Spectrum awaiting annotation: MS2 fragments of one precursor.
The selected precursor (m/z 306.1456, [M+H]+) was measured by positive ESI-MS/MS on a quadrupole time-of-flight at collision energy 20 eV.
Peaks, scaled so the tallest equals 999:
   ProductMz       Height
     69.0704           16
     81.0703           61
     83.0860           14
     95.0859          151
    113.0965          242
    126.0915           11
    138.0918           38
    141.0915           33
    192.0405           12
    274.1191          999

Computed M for [M+H]+: 306.1456 - 1.0073 = 305.1383
Q: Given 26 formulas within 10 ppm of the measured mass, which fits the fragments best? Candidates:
C15H19N3O4 +2.5 ppm, 100%
C13H24NO5P -2.9 ppm, 100%
C13H21F2N3OS +3.2 ppm, 100%
C14H24ClNO4 -3.5 ppm, 100%
C10H20ClN7O2 +5.3 ppm, 100%
Result: C15H19N3O4 (+2.5 ppm, RDBE 8). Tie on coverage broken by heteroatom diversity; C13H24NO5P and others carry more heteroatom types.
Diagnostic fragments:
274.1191 C14H16N3O3+, loss of methanol (CH4O)
141.0915 C8H13O2+, loss of C7H7N3O2
138.0918 C8H12NO+, loss of C7H8N2O3
113.0965 C7H13O+, loss of C8H7N3O3
95.0859 C7H11+, loss of C8H9N3O4
81.0703 C6H9+, loss of C9H11N3O4
These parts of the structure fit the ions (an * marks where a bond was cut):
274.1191 *CCC(C)(C=C)C(=O)NCc1noc(-c2ccco2)n1
141.0915 *C(=O)C(C)(C=C)CCOC
138.0918 *CCC(C)(C=C)C(=O)NC*
113.0965 *C(C)(C=C)CCOC
Compound: C(CC(C)(C=C)C(=O)NCc1noc(-c2ccco2)n1)OC; Formula: C15H19N3O4
